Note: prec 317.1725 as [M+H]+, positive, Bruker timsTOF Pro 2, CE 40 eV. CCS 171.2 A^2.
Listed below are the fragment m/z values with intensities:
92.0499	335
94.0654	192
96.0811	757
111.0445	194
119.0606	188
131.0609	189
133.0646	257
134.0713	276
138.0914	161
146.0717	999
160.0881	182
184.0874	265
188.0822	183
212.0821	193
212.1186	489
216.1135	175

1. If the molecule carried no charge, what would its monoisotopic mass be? 316.1648
2. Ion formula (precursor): C15H21N6O2+
3. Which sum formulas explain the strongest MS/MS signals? 138.0914 C8H12NO+; 119.0606 C7H7N2+; 111.0445 C6H7O2+; 96.0811 C6H10N+; 94.0654 C6H8N+; 92.0499 C6H6N+
4. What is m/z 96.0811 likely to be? C6H10N+
5. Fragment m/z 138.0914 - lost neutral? C7H9N5O
6. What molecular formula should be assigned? C15H20N6O2
7. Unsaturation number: 9
8. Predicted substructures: amide, alcohol, aniline nitrogen, benzene ring, piperidine
9. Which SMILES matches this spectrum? CNC(=O)CC1(O)CCCN(c2nnnn2-c2ccccc2)C1
